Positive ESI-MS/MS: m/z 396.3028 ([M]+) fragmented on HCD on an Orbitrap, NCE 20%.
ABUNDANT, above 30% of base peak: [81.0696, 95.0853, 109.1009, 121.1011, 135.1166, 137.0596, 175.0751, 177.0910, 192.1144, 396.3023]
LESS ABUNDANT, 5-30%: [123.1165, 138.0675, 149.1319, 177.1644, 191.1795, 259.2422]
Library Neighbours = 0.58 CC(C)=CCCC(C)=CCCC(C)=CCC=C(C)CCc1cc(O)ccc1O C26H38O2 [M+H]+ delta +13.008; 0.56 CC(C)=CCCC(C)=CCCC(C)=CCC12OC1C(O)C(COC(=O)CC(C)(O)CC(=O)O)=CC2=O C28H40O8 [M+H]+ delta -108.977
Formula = C27H40O2
Fragments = 192.1144 C12H16O2+, 177.0910 C11H13O2+, 175.0751 C11H11O2+, 137.0596 C8H9O2+, 135.1166 C10H15+, 121.1011 C9H13+, 109.1009 C8H13+, 95.0853 C7H11+
Groups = phenol, benzene ring, prenyl
Smiles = CC(C)=CCCC(C)=CCCC(C)=CCCC1(C)CCc2cc(O)cc(C)c2O1
Name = delta-Tocotrienol
Reported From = Oryza sativa, Garcinia multiflora and 14 more
